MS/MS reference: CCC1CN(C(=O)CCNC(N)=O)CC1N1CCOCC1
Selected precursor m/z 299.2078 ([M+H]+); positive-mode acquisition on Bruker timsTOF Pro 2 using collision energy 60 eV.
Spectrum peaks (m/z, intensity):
peakList = {68.0494: (70, "C4H6N+"), 69.0575: (43, "C4H7N+"), 69.0698: (30, "C5H9+"), 70.0289: (53, "C3H4NO+"), 70.0650: (79, "C4H8N+"), 79.0542: (51, "C6H7+"), 81.0700: (129, "C6H9+"), 82.0285: (44, "C4H4NO+"), 82.0653: (30, "C5H8N+"), 86.0598: (40, "C4H8NO+"), 88.0756: (59, "C4H10NO+"), 96.0802: (53, "C6H10N+"), 98.0967: (1000, "C6H12N+"), 100.0757: (203, "C5H10NO+"), 112.0764: (128, "C6H10NO+"), 124.0768: (30, "C7H10NO+"), 126.0911: (72, "C7H12NO+"), 129.1026: (55, "C6H13N2O+"), 155.0826: (52, "C7H11N2O2+"), 168.1396: (52, "C10H18NO+")}
